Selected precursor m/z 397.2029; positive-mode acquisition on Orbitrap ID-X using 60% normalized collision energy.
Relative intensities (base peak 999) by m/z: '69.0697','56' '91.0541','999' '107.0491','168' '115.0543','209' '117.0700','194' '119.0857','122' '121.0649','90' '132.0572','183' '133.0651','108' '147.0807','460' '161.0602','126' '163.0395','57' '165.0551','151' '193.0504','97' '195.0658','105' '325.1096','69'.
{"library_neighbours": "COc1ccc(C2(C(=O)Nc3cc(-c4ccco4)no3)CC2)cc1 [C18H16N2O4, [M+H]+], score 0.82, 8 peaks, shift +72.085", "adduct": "[M+H]+", "neutral_mass": "396.1937", "formula": "C24H28O5", "fragments": "132.0572 C9H8O+; 117.0700 C9H9+; 115.0543 C9H7+; 107.0491 C7H7O+; 91.0541 C7H7+", "smiles": "COc1ccc(C=CC(=O)c2c(OC)cc(OC)c(CC=C(C)C)c2OC)cc1", "name": "(E)-3-(4-methoxyphenyl)-1-[2,4,6-trimethoxy-3-(3-methylbut-2-enyl)phenyl]prop-2-en-1-one"}
